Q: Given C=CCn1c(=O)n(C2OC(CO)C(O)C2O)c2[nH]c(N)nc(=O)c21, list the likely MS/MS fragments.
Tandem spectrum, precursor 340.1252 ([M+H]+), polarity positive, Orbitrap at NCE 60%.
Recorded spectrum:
strong (>30%): 208.0833 167.0439 152.0566
medium (5-30%): 180.0518 166.0612 166.0361 138.0662 123.0551 123.0300
weak (<5%): 191.0565 180.0883 168.0517 163.0615 143.0324 139.0489 124.0380 111.0538 95.0602 86.0347 68.0493
